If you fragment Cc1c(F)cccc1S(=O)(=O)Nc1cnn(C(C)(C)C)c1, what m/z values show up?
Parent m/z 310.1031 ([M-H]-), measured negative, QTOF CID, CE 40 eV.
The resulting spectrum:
- LOW ABUNDANCE: 310.104 [C14H17FN3O2S-] 189.070 89.040 [C7H5-]
- LESS ABUNDANT: 253.034 [C10H8FN3O2S-] 254.040 [C10H9FN3O2S-]
- ABUNDANT: 173.008 [C7H6FO2S-] 109.047 [C7H6F-]
Collision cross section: 171.2
